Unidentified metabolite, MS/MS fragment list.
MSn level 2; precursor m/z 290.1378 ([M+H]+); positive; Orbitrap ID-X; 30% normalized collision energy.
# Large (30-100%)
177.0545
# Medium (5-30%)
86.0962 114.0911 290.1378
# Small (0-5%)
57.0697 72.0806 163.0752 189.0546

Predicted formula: C16H19NO4
Tentative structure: Cc1cc(=O)oc2cc(OCC(=O)NCC(C)C)ccc12
